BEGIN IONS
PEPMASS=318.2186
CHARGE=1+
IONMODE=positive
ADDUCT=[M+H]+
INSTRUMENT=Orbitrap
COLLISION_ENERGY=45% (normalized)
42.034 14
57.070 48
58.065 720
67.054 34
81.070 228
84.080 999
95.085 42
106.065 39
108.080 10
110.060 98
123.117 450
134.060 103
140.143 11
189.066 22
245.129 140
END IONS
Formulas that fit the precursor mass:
C15H28FN3O3 (-0.5 ppm), C11H27N9S (+1.0 ppm), C16H32NO3P (-2.1 ppm), C17H32ClNO2 (-2.6 ppm), C18H27N3O2 (+3.1 ppm); 6 CHNOPSFCl formulas within 5 ppm
Neutral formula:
C18H27N3O2
Which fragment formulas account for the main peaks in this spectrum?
245.129 C14H17N2O2+; 134.060 C8H8NO+; 123.117 C9H15+; 110.060 C6H8NO+; 84.080 C5H10N+; 81.070 C6H9+; 58.065 C3H8N+; 57.070 C4H9+
The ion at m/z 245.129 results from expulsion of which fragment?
C4H11N
Which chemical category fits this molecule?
Carboxylic acids and derivatives / Amino acids, peptides, and analogues
Moieties:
amide; secondary amine; benzene ring; piperidine
Molecular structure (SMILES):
Cc1ccc(NC(=O)C(=O)NC2CC(C)(C)NC(C)(C)C2)cc1
